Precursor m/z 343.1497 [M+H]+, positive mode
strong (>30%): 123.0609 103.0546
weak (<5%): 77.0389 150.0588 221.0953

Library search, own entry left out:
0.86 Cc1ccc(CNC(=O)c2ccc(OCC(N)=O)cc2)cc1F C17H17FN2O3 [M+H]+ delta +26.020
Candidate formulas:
C16H23FN2O3S (+3.2 ppm), C14H25F2O5P (+4.8 ppm), C11H18N8O5 (+7.0 ppm), C13H19FN6O4 (-8.1 ppm), C16H26ClF3S (+8.3 ppm); 62 CHNOPSFCl formulas within 10 ppm
What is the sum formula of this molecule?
C16H23FN2O3S
Annotate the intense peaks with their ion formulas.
150.0588 C5H12NO2S+, 123.0609 C8H8F+, 103.0546 C8H7+, 77.0389 C6H5+
Elucidated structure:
Fc1ccc(C(C)N(C)CC(=O)NC2(C)CCS(=O)(=O)C2)cc1
What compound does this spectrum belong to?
2-{[1-(4-fluorophenyl)ethyl](methyl)amino}-N-(3-methyl-1,1-dioxo-1lambda6-thiolan-3-yl)acetamide
MS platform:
Bruker timsTOF Pro 2
CE:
40 eV
CCS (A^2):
177.7
